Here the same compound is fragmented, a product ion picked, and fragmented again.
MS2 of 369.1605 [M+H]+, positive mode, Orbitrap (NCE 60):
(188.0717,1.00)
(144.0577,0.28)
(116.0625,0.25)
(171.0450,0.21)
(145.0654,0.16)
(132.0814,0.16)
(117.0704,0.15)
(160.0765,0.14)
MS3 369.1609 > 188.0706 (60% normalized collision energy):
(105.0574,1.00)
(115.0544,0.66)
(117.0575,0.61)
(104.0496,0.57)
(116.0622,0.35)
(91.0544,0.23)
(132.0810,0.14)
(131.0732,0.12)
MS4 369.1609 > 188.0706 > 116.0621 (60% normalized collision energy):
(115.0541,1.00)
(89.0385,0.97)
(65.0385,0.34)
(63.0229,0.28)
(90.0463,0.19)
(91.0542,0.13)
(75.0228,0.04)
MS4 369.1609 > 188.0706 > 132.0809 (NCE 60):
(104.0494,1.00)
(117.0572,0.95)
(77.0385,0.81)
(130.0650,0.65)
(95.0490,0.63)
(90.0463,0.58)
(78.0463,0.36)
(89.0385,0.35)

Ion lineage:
C21H22FN2O3+ -(C10H12FNO)-> C11H10NO2+ -(C2H2NO2)-> C9H8+
C21H22FN2O3+ -(C10H12FNO)-> C11H10NO2+ -(C2O2)-> C9H10N+
Which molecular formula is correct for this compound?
C21H21FN2O3
Putative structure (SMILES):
O=C1CCCc2cc(C(=O)N3CCOC(c4ccc(F)cc4)C3)ccc2N1
